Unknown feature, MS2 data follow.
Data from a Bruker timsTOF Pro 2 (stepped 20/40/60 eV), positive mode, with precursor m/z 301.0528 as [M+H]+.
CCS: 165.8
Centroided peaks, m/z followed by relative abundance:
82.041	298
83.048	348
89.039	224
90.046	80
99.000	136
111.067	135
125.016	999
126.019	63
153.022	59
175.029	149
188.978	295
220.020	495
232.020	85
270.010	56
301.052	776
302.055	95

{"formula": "C11H13ClN4O2S", "smiles": "Cc1cccc(S(=O)(=O)N(C)Cc2nnc[nH]2)c1Cl"}
